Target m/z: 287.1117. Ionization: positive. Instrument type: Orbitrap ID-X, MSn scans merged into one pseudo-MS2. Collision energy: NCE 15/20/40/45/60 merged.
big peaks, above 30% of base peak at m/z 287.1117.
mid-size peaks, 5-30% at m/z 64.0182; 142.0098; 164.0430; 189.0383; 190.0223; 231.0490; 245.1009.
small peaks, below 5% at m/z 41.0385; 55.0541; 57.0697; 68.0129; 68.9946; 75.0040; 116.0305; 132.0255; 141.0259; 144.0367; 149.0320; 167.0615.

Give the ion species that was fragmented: [M+H]+. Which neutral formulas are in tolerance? C12H13F3N4O (+1.0 ppm), C11H24Cl2N2S (+2.4 ppm), C12H21F3S2 (+2.6 ppm), C13H18O7 (-2.9 ppm); 18 CHNOPSFCl formulas within 5 ppm. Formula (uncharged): C12H13F3N4O. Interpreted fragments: 231.0490 C8H6F3N4O+, 190.0223 C6H3F3N3O+, 64.0182 C4H2N+. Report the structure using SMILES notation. C1(C(C)CC)=NN(c2ccc(C(F)(F)F)nn2)C(=O)C1.
